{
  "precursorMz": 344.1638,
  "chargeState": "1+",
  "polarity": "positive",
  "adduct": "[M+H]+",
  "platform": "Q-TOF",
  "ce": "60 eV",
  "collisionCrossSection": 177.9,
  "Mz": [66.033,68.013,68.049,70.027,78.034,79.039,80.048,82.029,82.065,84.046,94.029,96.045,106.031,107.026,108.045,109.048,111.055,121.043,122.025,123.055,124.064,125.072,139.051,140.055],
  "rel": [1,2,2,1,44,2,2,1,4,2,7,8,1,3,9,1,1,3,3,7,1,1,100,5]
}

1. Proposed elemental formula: C15H25N3O4S
2. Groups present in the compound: amide; alcohol; sulfonamide
3. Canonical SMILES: CC(O)CN(C1CCCCC1)S(=O)(=O)c1cc(C(N)=O)n(C)c1
4. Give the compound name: 4-[cyclohexyl(2-hydroxypropyl)sulfamoyl]-1-methyl-1H-pyrrole-2-carboxamide
